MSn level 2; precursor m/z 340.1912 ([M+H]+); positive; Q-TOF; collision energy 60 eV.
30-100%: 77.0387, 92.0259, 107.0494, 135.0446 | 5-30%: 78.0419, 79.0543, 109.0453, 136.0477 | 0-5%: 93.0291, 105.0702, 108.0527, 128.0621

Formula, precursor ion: C21H26NO3+. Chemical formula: C21H25NO3. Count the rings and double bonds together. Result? 10. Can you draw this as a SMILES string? COc1ccc(C(=O)NCC2(c3ccccc3C)CCOCC2)cc1.
